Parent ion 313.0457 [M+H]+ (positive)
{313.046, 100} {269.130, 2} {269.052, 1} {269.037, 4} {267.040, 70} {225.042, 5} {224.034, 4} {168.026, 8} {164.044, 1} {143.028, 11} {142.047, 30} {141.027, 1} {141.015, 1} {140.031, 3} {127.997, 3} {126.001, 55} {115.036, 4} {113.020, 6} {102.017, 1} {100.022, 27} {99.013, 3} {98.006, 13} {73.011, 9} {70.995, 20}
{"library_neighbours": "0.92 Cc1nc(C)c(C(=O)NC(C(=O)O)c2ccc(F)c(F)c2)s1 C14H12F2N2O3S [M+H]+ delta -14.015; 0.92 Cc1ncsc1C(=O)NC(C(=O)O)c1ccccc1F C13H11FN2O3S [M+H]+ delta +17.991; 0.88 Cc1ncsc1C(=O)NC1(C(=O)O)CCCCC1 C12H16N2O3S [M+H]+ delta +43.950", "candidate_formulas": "C13H10F2N2O3S (+1.3 ppm), C16H6F6 (+3.4 ppm), C16H9FN2O2S (+5.0 ppm); 88 CHNOPSFCl formulas within 10 ppm", "formula": "C13H10F2N2O3S", "precursor_ion": "C13H11F2N2O3S+", "fragments": "267.040 C12H9F2N2OS+, 142.047 C7H6F2N+, 126.001 C5H4NOS+, 100.022 C4H6NS+, 98.006 C4H4NS+", "neutral_losses": "CH2O2 (formic acid (or H2O + CO)) to 267.040", "rdbe": "9", "smiles": "Fc1ccc(C(NC(=O)c2scnc2C)C(=O)O)cc1F", "name": "2-(3,4-difluorophenyl)-2-[(4-methyl-1,3-thiazol-5-yl)formamido]acetic acid", "instrument": "Bruker timsTOF Pro 2", "collision_energy": "stepped 20/40/60 eV", "ccs": "173.5"}
